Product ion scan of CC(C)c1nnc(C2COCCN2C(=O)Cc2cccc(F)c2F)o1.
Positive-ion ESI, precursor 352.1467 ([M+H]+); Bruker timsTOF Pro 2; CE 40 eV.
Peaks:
dominant (over 30%):
113.0713 [C5H9N2O+], 86.0601 [C4H8NO+]
intermediate (5 to 30%):
127.0357 [C7H5F2+]
